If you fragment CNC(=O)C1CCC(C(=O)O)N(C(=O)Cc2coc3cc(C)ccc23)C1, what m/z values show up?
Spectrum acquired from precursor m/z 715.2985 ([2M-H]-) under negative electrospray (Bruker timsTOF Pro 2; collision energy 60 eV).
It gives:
strong [> 30 %]:
185.093
medium [5–30 %]:
339.135, 141.104
weak [≤ 5 %]:
357.146, 171.044, 139.088
Ion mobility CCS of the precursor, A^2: 269.4
